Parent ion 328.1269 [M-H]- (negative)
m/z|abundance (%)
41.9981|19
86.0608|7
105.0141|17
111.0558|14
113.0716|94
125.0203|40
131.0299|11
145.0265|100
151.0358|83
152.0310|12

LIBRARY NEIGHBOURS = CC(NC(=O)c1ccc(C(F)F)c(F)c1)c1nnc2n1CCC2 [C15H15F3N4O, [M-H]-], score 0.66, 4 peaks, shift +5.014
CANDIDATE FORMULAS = C14H29Cl2NOS (-1.6 ppm), C12H19N5O6 (+2.0 ppm), C15H18F3N3O2 (-2.8 ppm), C11H24ClN3O6 (-3.6 ppm), C14H24N3O2PS (+4.5 ppm); 25 CHNOPSFCl formulas within 5 ppm
FORMULA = C15H18F3N3O2
FRAGMENTS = 151.0358 C9H5F2-; 145.0265 C7H4F3-; 125.0203 C7H3F2-; 113.0716 C5H9N2O-; 41.9981 CNO-
DIAGNOSTIC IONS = 41.9981 = cyanate
SMILES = NC(CC(=O)NCC(=O)NC1CC1)Cc1cc(F)c(F)cc1F
INSTRUMENT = Orbitrap ID-X
COLLISION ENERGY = NCE 60%
